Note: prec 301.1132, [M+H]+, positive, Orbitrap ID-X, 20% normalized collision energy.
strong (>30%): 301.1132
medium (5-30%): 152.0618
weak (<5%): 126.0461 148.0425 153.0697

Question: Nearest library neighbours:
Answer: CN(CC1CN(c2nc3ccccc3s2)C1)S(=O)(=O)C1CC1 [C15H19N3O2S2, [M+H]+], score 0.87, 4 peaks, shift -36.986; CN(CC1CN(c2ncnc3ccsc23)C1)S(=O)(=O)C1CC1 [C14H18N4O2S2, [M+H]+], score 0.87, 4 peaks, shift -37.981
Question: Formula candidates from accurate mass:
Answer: C10H20O10 (+0.9 ppm), C12H17FN4O2S (+1.0 ppm), C11H24O5S2 (-2.0 ppm), C9H18F2N4O3S (-2.8 ppm); 22 CHNOPSFCl formulas within 5 ppm
Question: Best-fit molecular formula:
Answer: C12H17FN4O2S
Question: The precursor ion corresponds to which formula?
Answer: C12H18FN4O2S+
Question: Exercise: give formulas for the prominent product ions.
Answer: 152.0618 C7H7FN3+, 148.0425 C5H10NO2S+, 126.0461 C5H5FN3+
Question: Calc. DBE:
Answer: 6
Question: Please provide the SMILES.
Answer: S(=O)(=O)(C1CC1)N(C)CC1CN(c2ncncc2F)C1
